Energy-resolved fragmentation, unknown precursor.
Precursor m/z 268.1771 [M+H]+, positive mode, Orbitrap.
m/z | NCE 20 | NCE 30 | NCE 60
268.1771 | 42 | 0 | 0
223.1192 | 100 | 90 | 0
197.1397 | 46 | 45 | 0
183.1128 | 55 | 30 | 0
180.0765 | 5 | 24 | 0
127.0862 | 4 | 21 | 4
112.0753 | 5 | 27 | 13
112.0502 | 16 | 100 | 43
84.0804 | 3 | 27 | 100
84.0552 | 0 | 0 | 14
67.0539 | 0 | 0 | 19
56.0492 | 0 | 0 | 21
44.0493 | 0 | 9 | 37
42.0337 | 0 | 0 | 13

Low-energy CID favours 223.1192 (C10H15N4O2+), whereas high-energy CID favours 84.0804 (C5H10N+).
Label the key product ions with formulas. 223.1192 C10H15N4O2+, 197.1397 C9H17N4O+, 180.0765 C8H10N3O2+, 127.0862 C6H11N2O+, 112.0753 C6H10NO+, 112.0502 C4H6N3O+, 84.0804 C5H10N+, 84.0552 C3H6N3+
Formula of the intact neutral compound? C12H21N5O2
SMILES: C(C)NC(=O)N1CCCC(c2nc(N(C)C)no2)C1
